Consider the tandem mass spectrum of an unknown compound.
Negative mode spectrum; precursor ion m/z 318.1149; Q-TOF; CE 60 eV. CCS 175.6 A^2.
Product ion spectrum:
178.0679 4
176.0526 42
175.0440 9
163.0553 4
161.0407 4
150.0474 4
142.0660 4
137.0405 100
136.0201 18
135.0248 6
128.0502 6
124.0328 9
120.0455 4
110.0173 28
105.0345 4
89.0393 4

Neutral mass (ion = [M-H]-): 318.1149 + 1.0073 = 319.1222 Da.
formula_candidates=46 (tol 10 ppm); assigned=C17H18FNO4; error=+0.6 ppm; rdbe=9
Fragment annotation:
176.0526 C10H7FNO-, loss of C7H10O3
137.0405 C8H6FO-, loss of C9H11NO3
128.0502 C9H6N-, loss of C8H11FO4
124.0328 C7H5FO-, loss of C10H12NO3
110.0173 C6H3FO-, loss of C11H14NO3
Matched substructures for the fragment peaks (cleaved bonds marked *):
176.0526 *Oc1ccc(C2CCCN2*)cc1F
137.0405 *C(*)c1ccc(OC)c(F)c1
124.0328 *c1ccc(OC)c(F)c1
110.0173 *Oc1ccc(*)cc1F
Answer: C17H18FNO4, o1ccc(CN2CCCC2c2ccc(OC)c(F)c2)c1C(=O)O
